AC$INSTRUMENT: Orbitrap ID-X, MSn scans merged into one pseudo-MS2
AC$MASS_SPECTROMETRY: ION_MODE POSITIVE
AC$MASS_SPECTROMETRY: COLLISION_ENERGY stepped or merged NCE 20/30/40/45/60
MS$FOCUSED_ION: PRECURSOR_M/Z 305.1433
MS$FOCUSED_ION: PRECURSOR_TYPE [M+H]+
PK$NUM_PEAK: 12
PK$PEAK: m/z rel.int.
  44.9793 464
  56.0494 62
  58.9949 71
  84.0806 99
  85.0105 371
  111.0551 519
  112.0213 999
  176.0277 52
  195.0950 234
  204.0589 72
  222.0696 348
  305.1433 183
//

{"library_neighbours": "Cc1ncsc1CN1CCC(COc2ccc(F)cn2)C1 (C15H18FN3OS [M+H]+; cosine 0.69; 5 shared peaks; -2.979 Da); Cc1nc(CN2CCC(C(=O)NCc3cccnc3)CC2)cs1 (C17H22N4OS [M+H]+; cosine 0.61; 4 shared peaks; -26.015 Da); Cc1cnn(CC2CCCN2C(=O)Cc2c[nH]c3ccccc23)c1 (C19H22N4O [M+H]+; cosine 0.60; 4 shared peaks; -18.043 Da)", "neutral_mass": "304.1358", "candidate_formulas": "C15H26ClO2P (+0.4 ppm), C9H19F3N4O4 (+0.6 ppm), C15H20N4OS (+0.8 ppm), C10H23F2N2O4P (-1.1 ppm), C11H23ClF2N2O3 (-1.7 ppm); 15 CHNOPSFCl formulas within 5 ppm", "formula": "C15H20N4OS", "precursor_ion": "C15H21N4OS+", "smiles": "Cc1cnc(OC2CCN(Cc3scnc3C)CC2)nc1"}
